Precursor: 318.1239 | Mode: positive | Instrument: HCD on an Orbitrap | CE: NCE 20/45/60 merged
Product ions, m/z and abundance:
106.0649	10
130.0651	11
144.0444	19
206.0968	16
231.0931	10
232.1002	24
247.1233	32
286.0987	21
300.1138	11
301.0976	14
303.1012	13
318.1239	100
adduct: [M+H]+
precursor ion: C19H16N3O2+
fragments: 286.0987 C18H12N3O+; 247.1233 C17H15N2+; 232.1002 C16H12N2+
diagnostic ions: 130.0651 = indolylmethyl (quinolinium)
formula: C19H15N3O2
class: Organoheterocyclic compounds > Indoles and derivatives > N-alkylindoles
smiles: Cn1cc(C2=C(c3cccc(N)c3)C(=O)NC2=O)c2ccccc21
name: CP21R7
